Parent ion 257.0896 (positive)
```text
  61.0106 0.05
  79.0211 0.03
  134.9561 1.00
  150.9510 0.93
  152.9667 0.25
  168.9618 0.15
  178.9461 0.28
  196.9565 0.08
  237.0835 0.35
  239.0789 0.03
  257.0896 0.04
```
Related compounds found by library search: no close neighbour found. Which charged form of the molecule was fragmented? [M+H-H2O]+. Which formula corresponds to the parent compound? C12H13F3N2O2. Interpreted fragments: 237.0835 C12H11F2N2O+. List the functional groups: carboxylic acid; pyridine; pyrrolidine; trifluoromethyl. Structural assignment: CC1CN(c2ncccc2C(F)(F)F)CC1C(=O)O. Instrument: Orbitrap ID-X. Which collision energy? 30% (normalized).
